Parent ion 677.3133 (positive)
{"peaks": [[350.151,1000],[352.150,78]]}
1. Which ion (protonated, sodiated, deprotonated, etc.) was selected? [2M+Na]+
2. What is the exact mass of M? 327.1617
3. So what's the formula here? C15H25N3O3S
4. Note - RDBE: 5
5. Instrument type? Bruker timsTOF Pro 2
6. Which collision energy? 40 eV
7. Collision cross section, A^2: 265.1
